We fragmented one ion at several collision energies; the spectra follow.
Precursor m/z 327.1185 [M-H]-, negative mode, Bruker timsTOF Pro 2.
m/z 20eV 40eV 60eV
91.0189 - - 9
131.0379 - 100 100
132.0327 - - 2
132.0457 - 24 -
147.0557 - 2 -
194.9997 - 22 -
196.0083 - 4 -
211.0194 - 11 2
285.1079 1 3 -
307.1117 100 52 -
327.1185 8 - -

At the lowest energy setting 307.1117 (C15H19N2O3S-) is the base peak; at the highest, 131.0379 (C8H5NO-) is.
Peak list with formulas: 307.1117 C15H19N2O3S-, 194.9997 C8H5NO3S-, 132.0457 C8H6NO-, 131.0379 C8H5NO-. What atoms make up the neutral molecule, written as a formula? C15H21FN2O3S. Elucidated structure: CC(=O)Nc1cc(S(=O)(=O)NC2CCC(C)CC2)ccc1F. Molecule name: N-(2-fluoro-5-{[(1r,4r)-4-methylcyclohexyl]sulfamoyl}phenyl)acetamide.
